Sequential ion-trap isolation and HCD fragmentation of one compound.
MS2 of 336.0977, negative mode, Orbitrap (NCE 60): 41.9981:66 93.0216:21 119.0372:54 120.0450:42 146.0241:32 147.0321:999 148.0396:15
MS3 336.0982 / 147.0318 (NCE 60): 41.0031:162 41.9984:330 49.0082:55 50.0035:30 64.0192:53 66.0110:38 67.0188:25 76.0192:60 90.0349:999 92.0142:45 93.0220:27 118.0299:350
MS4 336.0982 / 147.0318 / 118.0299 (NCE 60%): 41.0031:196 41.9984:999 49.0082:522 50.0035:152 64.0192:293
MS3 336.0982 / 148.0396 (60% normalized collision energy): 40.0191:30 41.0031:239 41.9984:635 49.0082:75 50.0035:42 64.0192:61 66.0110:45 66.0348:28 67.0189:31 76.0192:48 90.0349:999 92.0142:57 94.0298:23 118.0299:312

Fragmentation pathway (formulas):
C18H14N3O4-, minus C10H9N2O2 gives C8H5NO2-, minus CHO gives C7H4NO-
C18H14N3O4-, minus C10H8N2O2 gives C8H6NO2-
{"adduct": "[M-H]-", "formula": "C18H15N3O4", "smiles": "CC(=O)c1cccc(NC(=O)Cn2nc(-c3ccco3)ccc2=O)c1"}
